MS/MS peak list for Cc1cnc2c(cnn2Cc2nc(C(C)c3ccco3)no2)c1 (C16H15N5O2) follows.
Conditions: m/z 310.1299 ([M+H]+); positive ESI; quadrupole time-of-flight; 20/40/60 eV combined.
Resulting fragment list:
{"mz": [310.1308,146.0717,134.0719,119.0610,118.0624,117.0519,95.0498,92.0503,91.0549,90.0345,67.0551,65.0394], "h": [8,100,6,10,3,5,91,10,2,2,4,3], "ion": ["C16H16N5O2+","C8H8N3+","C7H8N3+","C7H7N2+","","","C6H7O+","","","","C5H7+","C5H5+"]}
